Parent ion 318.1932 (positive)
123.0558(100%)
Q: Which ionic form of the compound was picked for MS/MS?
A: [M+H]+
Q: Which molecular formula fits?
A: C16H23N5O2
Q: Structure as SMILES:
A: Cc1nn(C)cc1C(=O)N1CCCC(c2noc(C(C)C)n2)C1
Q: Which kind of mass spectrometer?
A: Bruker timsTOF Pro 2
Q: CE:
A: 40 eV
Q: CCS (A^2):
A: 174.4
